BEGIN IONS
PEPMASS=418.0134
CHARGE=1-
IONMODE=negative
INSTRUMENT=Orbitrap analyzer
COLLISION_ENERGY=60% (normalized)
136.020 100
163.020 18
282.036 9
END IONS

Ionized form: [M+Cl]-. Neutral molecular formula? C17H12F3NO4S. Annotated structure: CS(=O)(=O)c1ccc(Oc2cc(F)cc(C#N)c2)c2c1C(O)C(F)(F)C2.
